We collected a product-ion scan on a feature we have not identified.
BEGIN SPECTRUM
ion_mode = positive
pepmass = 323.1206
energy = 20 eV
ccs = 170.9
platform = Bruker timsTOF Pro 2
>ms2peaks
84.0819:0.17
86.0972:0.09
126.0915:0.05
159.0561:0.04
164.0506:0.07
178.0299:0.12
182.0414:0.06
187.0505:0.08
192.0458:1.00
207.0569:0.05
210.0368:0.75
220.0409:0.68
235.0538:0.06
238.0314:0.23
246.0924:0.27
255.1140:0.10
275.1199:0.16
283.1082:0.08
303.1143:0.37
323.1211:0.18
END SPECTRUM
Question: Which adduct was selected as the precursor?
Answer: [M+H]+
Question: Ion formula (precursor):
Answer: C16H17F2N2O3+
Question: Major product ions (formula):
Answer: 303.1143 C16H16FN2O3+; 238.0314 C11H6F2NO3+; 220.0409 C11H7FNO3+; 210.0368 C10H6F2NO2+; 192.0458 C10H7FNO2+
Question: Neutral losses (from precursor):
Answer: FH (hydrogen fluoride) to 303.1143
Question: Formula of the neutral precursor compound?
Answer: C16H16F2N2O3
Question: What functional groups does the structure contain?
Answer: amide; imide; benzene ring
Question: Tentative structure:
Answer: O=C(CN1C(=O)c2ccccc2C(F)(F)C1=O)NCC1CCC1
